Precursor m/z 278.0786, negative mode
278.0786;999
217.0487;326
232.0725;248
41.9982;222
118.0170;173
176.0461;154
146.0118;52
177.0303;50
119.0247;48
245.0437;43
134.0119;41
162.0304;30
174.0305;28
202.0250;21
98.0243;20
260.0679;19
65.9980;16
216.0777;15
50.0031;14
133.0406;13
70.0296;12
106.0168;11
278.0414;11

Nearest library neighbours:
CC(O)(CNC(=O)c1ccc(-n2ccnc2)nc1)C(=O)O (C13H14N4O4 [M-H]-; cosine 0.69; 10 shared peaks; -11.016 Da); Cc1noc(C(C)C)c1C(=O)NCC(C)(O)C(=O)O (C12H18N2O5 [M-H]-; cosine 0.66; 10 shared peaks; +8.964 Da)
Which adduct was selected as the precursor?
[M-H]-
Formula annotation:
C12H13N3O5
Telltale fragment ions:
41.9982 = cyanate
Give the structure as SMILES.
c1(C)noc2ncc(C(=O)NCC(C)(O)C(=O)O)cc12
MS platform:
Orbitrap ID-X
Energy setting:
NCE 20/30/60 merged
